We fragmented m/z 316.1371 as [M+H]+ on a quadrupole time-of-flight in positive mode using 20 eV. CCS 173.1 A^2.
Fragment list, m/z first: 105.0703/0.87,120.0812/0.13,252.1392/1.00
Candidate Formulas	C18H21NO2S (+1.7 ppm), C15H19F2NO4 (+5.1 ppm), C12H24Cl2FN3O (+5.6 ppm), C13H21F4NOS (+5.8 ppm), C11H26NO5PS (+9.2 ppm); 41 CHNOPSFCl formulas within 10 ppm
Formula	C18H21NO2S
Precursor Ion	C18H22NO2S+
Groups	amide, benzene ring
Smiles	Cc1ccc(CC(=O)Nc2cccc(CS(C)=O)c2C)cc1
